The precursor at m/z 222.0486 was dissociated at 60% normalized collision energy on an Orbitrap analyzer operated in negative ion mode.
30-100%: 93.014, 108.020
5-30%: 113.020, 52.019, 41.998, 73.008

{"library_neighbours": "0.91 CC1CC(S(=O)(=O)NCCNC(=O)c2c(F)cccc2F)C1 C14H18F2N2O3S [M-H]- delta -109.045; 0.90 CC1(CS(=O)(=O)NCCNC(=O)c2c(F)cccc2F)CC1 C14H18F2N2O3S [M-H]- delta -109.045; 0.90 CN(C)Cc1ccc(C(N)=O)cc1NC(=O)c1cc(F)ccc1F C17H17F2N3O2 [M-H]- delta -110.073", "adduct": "[M-H]-", "neutral_mass": "223.0557", "formula": "C10H7F2N3O", "fragments": "113.020 C6H3F2-; 108.020 C4H2N3O-; 93.014 C6H2F-", "name": "CRAC intermediate 1", "smiles": "O=C(Nc1ccn[nH]1)c1c(F)cccc1F"}
